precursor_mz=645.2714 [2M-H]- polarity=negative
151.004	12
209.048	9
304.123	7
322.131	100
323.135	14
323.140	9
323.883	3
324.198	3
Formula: C16H22ClN3O2
Fragments: 209.048 C10H10ClN2O-
Groups: amide; lactam; aniline nitrogen; benzene ring; aryl chloride
Smiles: CCCNc1ccc(Cl)cc1NC(=O)C1CCCCC(=O)N1
Instrument: Bruker timsTOF Pro 2
Collision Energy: 20/40/60 eV combined
Ccs: 257.2
